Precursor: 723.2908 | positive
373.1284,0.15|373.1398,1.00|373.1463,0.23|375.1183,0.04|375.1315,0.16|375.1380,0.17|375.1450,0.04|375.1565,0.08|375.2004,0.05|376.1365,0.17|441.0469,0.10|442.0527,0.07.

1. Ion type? [2M+Na]+
2. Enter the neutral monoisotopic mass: 350.1510
3. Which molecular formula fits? C17H23ClN4O2
4. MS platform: Bruker timsTOF Pro 2
5. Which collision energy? 20 eV
6. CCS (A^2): 263.4
